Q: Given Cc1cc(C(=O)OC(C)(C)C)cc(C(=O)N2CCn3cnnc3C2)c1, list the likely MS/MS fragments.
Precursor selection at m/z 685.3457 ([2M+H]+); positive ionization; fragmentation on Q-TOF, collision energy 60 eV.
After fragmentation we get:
163.040;9 C9H7O3+, 241.110;4 C13H13N4O+, 269.104;57 C14H13N4O2+, 287.115;100 C14H15N4O3+
CCS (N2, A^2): 250.8
